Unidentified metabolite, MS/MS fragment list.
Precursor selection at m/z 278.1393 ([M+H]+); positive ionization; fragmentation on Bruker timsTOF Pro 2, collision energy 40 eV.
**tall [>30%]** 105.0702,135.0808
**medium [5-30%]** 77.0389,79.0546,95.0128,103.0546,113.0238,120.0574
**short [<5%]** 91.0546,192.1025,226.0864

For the [M+H]+ case the neutral comes to 278.1393 - 1.0073 = 277.1320 Da.
Entry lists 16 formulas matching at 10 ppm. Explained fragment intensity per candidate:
C15H19NO4 +2.2 ppm, 99%
C9H20N5O3P +5.9 ppm, 90%
C13H16FN5O -6.7 ppm, 91%
C8H16FN7O3 +7.8 ppm, 90%
Since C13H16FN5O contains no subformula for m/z 113.0238, and C15H19NO4 yields C5H5O3+, the latter is preferred.
The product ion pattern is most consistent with C15H19NO4 (mass error +2.2 ppm, RDBE 7).
How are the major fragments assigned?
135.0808 C9H11O+, loss of C6H9NO3
120.0574 C8H8O+, loss of C7H12NO3
113.0238 C5H5O3+, loss of C10H15NO
105.0702 C8H9+, loss of C7H11NO4
103.0546 C8H7+, loss of C7H13NO4
95.0128 C5H3O2+, loss of C10H17NO2
91.0546 C7H7+, loss of C8H13NO4; benzyl/tropylium
79.0546 C6H7+, loss of C9H13NO4
77.0389 C6H5+, loss of C9H15NO4; phenyl
Explained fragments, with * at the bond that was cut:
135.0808 *CCc1ccccc1OC
120.0574 *Cc1ccccc1OC
113.0238 *C(=O)C1(C(=O)O)CC1
105.0702 *CCc1ccccc1*
The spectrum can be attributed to 1-{[2-(2-methoxyphenyl)ethyl](methyl)carbamoyl}cyclopropane-1-carboxylic acid, C15H19NO4, c1ccc(OC)c(CCN(C)C(=O)C2(C(=O)O)CC2)c1.
